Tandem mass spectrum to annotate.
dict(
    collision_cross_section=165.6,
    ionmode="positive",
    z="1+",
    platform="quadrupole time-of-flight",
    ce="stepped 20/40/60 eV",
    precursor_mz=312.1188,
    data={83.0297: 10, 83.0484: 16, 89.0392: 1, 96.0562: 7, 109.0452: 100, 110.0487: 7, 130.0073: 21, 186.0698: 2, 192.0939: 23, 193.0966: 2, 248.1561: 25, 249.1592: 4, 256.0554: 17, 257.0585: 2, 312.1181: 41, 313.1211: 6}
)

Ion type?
[M+H]+
Neutral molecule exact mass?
311.1104
Which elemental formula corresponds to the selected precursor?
C14H19FN3O2S+
Formula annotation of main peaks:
256.0554 C10H11FN3O2S+, 130.0073 C3H4N3OS+, 109.0452 C7H6F+, 96.0562 C4H6N3+
Which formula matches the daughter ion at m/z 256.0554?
C10H11FN3O2S+
Can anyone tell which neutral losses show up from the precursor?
C4H8 (butene) to 256.0554
Informative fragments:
109.0452 = fluorobenzyl
MolecularFormula:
C14H18FN3O2S
Sum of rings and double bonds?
7
Groups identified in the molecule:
sulfonamide; benzene ring; pyrazole; aryl fluoride
Proposed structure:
CC(C)Cn1nccc1NS(=O)(=O)Cc1cccc(F)c1
Library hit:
1-(3-fluorophenyl)-N-[1-(2-methylpropyl)-1H-pyrazol-5-yl]methanesulfonamide
